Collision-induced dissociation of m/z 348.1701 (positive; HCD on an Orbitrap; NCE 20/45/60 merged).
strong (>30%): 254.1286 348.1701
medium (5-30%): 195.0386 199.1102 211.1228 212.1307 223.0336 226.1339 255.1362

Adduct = [M+H]+
Precursor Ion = C21H22N3O2+
Formula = C21H21N3O2
Rdbe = 13
Smiles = CC(Oc1ccccc1)C(=O)Nc1cccc(-c2cnc3n2CCC3)c1
